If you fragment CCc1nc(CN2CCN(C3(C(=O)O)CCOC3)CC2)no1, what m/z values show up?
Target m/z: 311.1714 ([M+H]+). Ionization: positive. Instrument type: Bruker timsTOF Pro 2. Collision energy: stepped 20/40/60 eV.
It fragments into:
|MZ|I(rel) (%)|
|:-:|:-:|
|70.065|3|
|83.060|13|
|97.076|12|
|98.084|100|
|167.119|3|
|197.093|3|
|213.124|74|
|265.166|8|
|311.172|42|
